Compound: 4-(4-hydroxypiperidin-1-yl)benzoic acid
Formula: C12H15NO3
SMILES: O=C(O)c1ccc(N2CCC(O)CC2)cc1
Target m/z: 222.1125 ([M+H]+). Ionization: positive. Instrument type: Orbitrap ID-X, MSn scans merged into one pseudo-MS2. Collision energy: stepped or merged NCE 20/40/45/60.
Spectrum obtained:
strong (>30%): 106.0651 [C7H8N+] 150.0549 [C8H8NO2+] 204.1020 [C12H14NO2+]
medium (5-30%): 51.0229 [C4H3+] 65.0385 [C5H5+] 77.0385 [C6H5+] 79.0541 [C6H7+] 91.0542 95.0491 [C6H7O+] 104.0494 [C7H6N+] 118.0651 [C8H8N+] 120.0443 [C7H6NO+] 137.0471 [C7H7NO2+] 139.0390 148.0393 [C8H6NO2+] 164.0706 [C9H10NO2+] 176.0707 [C10H10NO2+] 222.1129 [C12H16NO3+]
weak (<5%): 78.0463 [C6H6+]
